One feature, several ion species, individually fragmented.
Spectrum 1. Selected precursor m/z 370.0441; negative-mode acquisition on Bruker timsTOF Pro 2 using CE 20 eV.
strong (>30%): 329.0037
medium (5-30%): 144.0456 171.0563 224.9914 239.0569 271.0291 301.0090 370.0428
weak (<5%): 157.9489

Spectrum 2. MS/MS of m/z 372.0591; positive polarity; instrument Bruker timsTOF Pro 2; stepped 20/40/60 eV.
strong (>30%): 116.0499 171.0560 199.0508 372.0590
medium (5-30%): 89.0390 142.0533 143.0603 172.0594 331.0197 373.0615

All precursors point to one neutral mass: 371.0514 from 370.0441 as [M-H]-; 371.0518 from 372.0591 as [M+H]+.
1. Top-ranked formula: C16H13N5O2S2
2. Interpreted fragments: from the [M-H]- precursor, 329.0037 C13H7N5O2S2-; 171.0563 C10H7N2O-
3. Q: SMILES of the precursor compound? C=CCSc1nnc(NC(=O)c2nn(-c3ccccc3)ccc2=O)s1
